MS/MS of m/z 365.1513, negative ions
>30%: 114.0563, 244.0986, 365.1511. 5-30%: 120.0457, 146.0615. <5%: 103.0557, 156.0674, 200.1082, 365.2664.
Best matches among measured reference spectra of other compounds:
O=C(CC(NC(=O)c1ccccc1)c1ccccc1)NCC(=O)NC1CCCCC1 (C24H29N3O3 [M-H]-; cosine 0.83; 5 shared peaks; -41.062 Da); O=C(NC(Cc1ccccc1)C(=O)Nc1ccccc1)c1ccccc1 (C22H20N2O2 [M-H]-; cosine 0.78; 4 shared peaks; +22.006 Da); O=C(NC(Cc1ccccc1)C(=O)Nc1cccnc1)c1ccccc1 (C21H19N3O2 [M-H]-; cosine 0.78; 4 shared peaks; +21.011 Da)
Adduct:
[M-H]-
Which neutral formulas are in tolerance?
C21H28ClFS (+0.4 ppm), C21H22N2O4 (+1.7 ppm), C18H26N2O4S (-7.5 ppm); 80 CHNOPSFCl formulas within 10 ppm
MolecularFormula:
C21H22N2O4
Main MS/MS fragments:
244.0986 C14H14NO3-, 146.0615 C9H8NO-, 120.0457 C7H6NO-, 114.0563 C5H8NO2-
Assigned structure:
c1cccc(C(CC(=O)NCC2(C(=O)O)CC2)NC(=O)c2ccccc2)c1
Instrument:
Bruker timsTOF Pro 2
Energy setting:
stepped 20/40/60 eV
CCS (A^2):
187.0
